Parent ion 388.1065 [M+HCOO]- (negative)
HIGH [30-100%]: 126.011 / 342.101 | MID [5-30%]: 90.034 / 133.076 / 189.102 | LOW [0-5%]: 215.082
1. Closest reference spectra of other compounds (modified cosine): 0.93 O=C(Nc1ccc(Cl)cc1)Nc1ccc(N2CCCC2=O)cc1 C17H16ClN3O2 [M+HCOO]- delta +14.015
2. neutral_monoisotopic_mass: 343.1088
3. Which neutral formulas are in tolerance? C15H22Cl2F3N (+0.5 ppm), C9H22N5O5PS (+1.1 ppm), C18H18ClN3O2 (-1.3 ppm), C11H15ClFN9O (+3.2 ppm), C15H18FNO7 (+4.6 ppm); 31 CHNOPSFCl formulas within 5 ppm
4. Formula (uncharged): C18H18ClN3O2
5. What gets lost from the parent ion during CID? CH2O2 (formic acid from the adduct) to 342.101
6. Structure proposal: O=C(Nc1cccc(N2CCCCC2=O)c1)Nc1ccccc1Cl
7. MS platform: Orbitrap ID-X
8. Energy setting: NCE 15/20/60 merged
